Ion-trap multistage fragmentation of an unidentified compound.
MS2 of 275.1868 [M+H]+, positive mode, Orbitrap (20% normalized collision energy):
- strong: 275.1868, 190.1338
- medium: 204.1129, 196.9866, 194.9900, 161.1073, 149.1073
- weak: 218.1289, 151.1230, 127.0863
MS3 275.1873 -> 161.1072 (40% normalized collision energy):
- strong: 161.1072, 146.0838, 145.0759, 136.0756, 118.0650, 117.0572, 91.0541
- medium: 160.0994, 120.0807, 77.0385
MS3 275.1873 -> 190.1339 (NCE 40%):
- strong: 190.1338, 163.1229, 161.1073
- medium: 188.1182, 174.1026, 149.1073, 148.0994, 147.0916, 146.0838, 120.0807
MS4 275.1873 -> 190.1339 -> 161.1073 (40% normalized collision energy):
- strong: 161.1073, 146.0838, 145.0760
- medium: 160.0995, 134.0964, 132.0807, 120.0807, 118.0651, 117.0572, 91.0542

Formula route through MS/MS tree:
C15H23N4O+ -(C5H10N2O)-> C10H13N2+
C15H23N4O+ -(C4H7NO)-> C11H16N3+ -(CH3N)-> C10H13N2+
Which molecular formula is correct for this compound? C15H22N4O
Annotated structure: C=CCNC(=O)CN1CCc2ccnc(N(C)C)c2C1
